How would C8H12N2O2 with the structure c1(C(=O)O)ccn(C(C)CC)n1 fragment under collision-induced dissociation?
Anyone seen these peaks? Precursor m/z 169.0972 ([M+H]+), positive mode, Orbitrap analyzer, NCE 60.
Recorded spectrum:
peak_mz = 95.0236, relInt = 100
peak_mz = 113.0342, relInt = 40
peak_mz = 41.0384, relInt = 9
peak_mz = 57.0696, relInt = 9
peak_mz = 67.0175, relInt = 7
peak_mz = 40.0181, relInt = 3
